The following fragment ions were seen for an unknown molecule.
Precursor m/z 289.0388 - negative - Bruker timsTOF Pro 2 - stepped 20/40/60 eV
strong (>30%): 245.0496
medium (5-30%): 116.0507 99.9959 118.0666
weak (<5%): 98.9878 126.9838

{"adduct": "[M-H]-", "neutral_mass": "290.0458", "fragments": "245.0496 C13H10ClN2O-; 116.0507 C8H6N-; 99.9959 C4H3ClN-", "neutral_losses": "CO2 (carbon dioxide) to 245.0496", "formula": "C14H11ClN2O3", "smiles": "O=C(O)C1CN(C(=O)c2cc(Cl)c[nH]2)c2ccccc21"}
